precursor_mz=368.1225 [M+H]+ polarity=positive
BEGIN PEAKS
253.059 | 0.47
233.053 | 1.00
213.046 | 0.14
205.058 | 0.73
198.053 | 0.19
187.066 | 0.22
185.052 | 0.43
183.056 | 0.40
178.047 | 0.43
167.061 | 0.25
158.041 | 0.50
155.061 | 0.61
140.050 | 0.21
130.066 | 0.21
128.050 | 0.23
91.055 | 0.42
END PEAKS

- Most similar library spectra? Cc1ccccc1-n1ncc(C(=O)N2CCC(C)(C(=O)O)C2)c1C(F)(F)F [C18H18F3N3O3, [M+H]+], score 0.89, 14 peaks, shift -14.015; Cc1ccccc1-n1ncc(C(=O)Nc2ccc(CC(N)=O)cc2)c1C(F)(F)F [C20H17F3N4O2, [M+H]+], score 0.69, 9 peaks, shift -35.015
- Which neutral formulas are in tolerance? C14H18ClN7O3 (-2.0 ppm), C14H23ClF5NS (-2.1 ppm), C17H16F3N3O3 (+2.3 ppm); 104 CHNOPSFCl formulas within 10 ppm
- Molecular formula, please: C17H16F3N3O3
- Composition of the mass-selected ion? C17H17F3N3O3+
- Fragmentation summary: 253.059 C12H8F3N2O+, 233.053 C12H7F2N2O+, 205.058 C11H7F2N2+
- Functional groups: carboxylic acid, amide, benzene ring, pyrrolidine, pyrazole, trifluoromethyl
- Compound: 1-[1-(2-methylphenyl)-5-(trifluoromethyl)-1H-pyrazole-4-carbonyl]pyrrolidine-3-carboxylic acid
- SMILES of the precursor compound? C1(C(=O)O)CCN(C(=O)c2cnn(-c3ccccc3C)c2C(F)(F)F)C1
- Instrument: Bruker timsTOF Pro 2
- CE: 60 eV
- Collision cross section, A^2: 178.6
